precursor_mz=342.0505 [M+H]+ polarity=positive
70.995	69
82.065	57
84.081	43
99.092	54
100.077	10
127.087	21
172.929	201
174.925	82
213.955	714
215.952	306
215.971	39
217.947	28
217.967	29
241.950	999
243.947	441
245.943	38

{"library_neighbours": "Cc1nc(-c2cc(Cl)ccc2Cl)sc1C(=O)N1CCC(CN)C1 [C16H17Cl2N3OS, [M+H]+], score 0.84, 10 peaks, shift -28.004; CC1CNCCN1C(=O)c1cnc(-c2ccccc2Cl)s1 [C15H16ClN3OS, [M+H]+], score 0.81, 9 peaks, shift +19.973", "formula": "C14H16ClN3OS2", "fragments": "241.950 C9H5ClNOS2+; 213.955 C8H5ClNS2+; 82.065 C5H8N+", "groups": "amide; primary amine; piperidine; thiophene; thiazole; aryl chloride", "smiles": "C1(N)CCCN(C(=O)c2sc(-c3ccc(Cl)s3)nc2C)C1", "name": "1-[2-(5-chlorothiophen-2-yl)-4-methyl-1,3-thiazole-5-carbonyl]piperidin-3-amine", "instrument": "Bruker timsTOF Pro 2", "collision_energy": "40 eV", "ccs": "184.2"}
